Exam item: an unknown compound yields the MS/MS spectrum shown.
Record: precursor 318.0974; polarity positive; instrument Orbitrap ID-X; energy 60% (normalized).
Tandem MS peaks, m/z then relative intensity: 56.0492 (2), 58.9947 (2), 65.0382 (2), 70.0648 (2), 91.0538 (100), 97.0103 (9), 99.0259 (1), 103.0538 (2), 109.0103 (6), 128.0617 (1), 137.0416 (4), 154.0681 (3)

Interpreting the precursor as [M+H]+ gives M = 318.0974 - 1.0073, i.e. 317.0901 Da.
The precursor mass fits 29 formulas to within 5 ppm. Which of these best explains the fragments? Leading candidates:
C14H17F2NO3S +1.3 ppm, 100%
C17H19NOS2 -2.2 ppm, 100%
C10H16FN7S2 +2.7 ppm, 100%
C17H16FNO2S +4.9 ppm, 100%
Both C17H19NOS2 and C10H16FN7S2 annotate the same product ions, yet the formula is C17H19NOS2 (-2.2 ppm, RDBE 9).
Top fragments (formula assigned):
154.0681 C8H12NS+, loss of C9H8OS
137.0416 C8H9S+, loss of C9H11NOS
109.0103 C6H5S+, loss of C11H15NOS
97.0103 C5H5S+, loss of C12H15NOS
91.0538 C7H7+, loss of C10H13NOS2; benzyl/tropylium
Hence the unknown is O=C(CSCc1ccccc1)NCC1(c2ccsc2)CC1, corresponding to C17H19NOS2.
